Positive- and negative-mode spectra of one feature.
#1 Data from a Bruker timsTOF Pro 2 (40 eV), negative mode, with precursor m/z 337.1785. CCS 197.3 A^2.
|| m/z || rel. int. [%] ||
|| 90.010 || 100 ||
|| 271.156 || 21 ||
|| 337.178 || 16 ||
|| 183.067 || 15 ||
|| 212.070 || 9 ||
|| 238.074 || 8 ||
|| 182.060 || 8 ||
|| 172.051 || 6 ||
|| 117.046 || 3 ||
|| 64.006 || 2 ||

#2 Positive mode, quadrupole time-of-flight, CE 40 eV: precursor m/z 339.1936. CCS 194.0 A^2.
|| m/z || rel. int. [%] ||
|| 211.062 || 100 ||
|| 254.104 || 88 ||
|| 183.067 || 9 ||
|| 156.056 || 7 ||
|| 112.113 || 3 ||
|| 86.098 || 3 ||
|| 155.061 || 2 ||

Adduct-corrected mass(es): 338.1858 from 337.1785 as [M-H]-; 338.1863 from 339.1936 as [M+H]+.
FORMULA	C18H22N6O
FRAGMENTS	from the [M+H]+ precursor, 254.104 C13H12N5O+, 211.062 C11H7N4O+, 183.067 C10H7N4+, 156.056 C9H6N3+
SMILES	N#Cc1cnn(-c2ccc(C(=O)NCCN3CCCCC3)cc2)c1N
NAME	4-(5-amino-4-cyano-1H-pyrazol-1-yl)-N-[2-(piperidin-1-yl)ethyl]benzamide
